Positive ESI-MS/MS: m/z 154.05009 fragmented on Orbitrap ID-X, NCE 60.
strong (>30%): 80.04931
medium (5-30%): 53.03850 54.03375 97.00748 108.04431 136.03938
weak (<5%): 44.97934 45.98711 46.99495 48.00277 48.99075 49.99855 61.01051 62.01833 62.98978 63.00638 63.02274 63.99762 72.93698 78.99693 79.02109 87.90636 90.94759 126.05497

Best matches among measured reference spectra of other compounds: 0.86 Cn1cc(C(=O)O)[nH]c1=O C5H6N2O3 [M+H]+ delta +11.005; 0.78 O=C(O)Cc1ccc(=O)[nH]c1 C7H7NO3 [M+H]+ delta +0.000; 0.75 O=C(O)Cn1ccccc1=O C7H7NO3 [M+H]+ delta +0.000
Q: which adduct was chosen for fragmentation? [M+H]+
Candidate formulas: C7H7NO3 (+1.4 ppm), C5H9F2NS (+2.9 ppm)
Provide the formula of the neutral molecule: C7H7NO3
Unsaturation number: 5
Predicted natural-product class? Amino acids and Peptides > Small peptides
Which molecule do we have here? 2-Amino-3-hydroxybenzoic acid
Give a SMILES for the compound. Nc1c(O)cccc1C(=O)O
Reported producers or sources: Homo sapiens, Streptomyces chartreusis, Streptomyces antibioticus
